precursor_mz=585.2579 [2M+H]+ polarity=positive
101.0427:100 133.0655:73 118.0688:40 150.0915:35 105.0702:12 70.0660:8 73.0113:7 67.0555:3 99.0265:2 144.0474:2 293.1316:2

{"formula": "C15H20N2O2S", "fragments": "150.0915 C9H12NO+, 133.0655 C9H9O+, 118.0688 C5H12NS+, 105.0702 C8H9+, 101.0427 C5H9S+", "smiles": "CSC1(CNC(=O)NC2COc3ccccc3C2)CC1", "name": "1-(3,4-dihydro-2H-1-benzopyran-3-yl)-3-{[1-(methylsulfanyl)cyclopropyl]methyl}urea", "instrument": "Bruker timsTOF Pro 2", "collision_energy": "60 eV", "ccs": "240.8"}
